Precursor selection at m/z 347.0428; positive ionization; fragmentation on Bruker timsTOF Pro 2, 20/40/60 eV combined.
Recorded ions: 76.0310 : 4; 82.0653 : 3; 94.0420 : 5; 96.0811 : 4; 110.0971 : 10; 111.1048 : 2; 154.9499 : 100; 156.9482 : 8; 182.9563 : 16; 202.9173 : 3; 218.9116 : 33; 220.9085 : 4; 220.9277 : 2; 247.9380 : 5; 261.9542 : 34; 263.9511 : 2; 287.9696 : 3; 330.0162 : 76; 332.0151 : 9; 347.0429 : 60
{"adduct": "[M+H]+", "precursor_ion": "C13H20BrN2O2S+", "formula": "C13H19BrN2O2S", "rdbe": "5", "groups": "primary amine; sulfonamide; benzene ring; piperidine; aryl bromide", "name": "1-[1-(2-bromobenzenesulfonyl)piperidin-3-yl]ethan-1-amine", "smiles": "CC(N)C1CCCN(S(=O)(=O)c2ccccc2Br)C1"}
